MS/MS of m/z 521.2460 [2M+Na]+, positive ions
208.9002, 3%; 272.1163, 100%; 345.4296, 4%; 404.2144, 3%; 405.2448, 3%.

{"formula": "C13H16FN3O", "precursor_ion": "C26H32F2N6NaO2+", "rdbe": "7", "instrument": "Bruker timsTOF Pro 2", "collision_energy": "40 eV", "ccs": "280.5"}
